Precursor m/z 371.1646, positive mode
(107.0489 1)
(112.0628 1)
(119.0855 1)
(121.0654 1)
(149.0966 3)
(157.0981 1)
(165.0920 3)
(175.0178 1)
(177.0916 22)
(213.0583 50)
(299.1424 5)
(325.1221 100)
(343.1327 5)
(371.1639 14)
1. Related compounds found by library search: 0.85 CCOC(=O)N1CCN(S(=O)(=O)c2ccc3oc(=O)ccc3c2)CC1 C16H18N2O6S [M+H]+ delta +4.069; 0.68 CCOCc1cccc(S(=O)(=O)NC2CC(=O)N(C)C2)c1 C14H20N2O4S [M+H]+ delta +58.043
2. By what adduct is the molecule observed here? [M+H]+
3. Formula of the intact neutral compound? C17H26N2O5S
4. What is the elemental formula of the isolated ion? C17H27N2O5S+
5. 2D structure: CCOC(=O)N1CCN(S(=O)(=O)c2cc(C(C)C)ccc2OC)CC1
6. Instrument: Bruker timsTOF Pro 2
7. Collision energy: 20 eV
